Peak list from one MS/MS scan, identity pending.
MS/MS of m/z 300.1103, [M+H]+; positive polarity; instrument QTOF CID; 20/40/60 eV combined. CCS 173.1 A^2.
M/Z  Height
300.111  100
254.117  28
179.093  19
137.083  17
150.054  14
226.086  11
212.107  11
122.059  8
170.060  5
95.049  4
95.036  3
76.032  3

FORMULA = C14H13N5O3
SMILES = CCCc1cc(Oc2cccc([N+](=O)[O-])c2)n2ncnc2n1
NAME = 7-(3-nitrophenoxy)-5-propyl-[1,2,4]triazolo[1,5-a]pyrimidine
